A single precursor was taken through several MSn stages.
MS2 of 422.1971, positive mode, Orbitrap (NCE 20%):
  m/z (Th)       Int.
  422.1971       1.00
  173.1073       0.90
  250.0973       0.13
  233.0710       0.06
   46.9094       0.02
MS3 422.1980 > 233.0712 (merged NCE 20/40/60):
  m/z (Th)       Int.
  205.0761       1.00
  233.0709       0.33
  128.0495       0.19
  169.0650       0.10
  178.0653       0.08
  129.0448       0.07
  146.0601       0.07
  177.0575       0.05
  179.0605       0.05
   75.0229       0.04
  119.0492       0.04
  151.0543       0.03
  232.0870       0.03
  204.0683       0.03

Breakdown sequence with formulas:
C26H24N5O+ -(C11H15N3)-> C15H9N2O+
adduct: [M+H]+
formula: C26H23N5O
smiles: CC(C)C(NC(=O)c1cc(-c2cccnc2)nc2ccccc12)c1nc2ccccc2[nH]1
